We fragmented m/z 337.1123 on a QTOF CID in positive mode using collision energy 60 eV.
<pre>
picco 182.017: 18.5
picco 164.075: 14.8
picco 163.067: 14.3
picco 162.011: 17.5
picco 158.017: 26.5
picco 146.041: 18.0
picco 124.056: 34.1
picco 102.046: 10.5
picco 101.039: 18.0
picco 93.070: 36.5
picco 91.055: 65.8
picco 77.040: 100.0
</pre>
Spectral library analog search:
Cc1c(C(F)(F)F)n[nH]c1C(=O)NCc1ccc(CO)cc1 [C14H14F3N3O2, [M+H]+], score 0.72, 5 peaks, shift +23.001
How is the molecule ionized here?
[M+H]+
Which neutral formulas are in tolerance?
C18H16N4OS (+1.6 ppm), C17H18ClFN2O2 (+2.8 ppm), C15H14F6N2 (-3.3 ppm), C16H18FN2O3P (+3.3 ppm), C15H12N8O2 (-9.8 ppm); 83 CHNOPSFCl formulas within 10 ppm
Anyone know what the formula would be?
C17H18ClFN2O2
Any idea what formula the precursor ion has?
C17H19ClFN2O2+
Major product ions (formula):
164.075 C9H9FN2+, 163.067 C9H8FN2+, 102.046 C8H6+, 91.055 C7H7+
Diagnostic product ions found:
91.055 = benzyl/tropylium
SMILES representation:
C1CCC2OCCC12c1nc(CCc2c(F)cccc2Cl)no1
